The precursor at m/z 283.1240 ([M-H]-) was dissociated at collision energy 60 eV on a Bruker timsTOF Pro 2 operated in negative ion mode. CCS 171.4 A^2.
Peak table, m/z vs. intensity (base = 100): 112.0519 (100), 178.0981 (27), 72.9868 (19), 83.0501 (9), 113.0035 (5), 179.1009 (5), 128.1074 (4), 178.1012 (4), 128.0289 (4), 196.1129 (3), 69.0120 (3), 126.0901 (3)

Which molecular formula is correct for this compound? C12H20N4O2S. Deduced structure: CCc1nnc(NC(=O)N(C)CC2(O)CCCC2)s1.
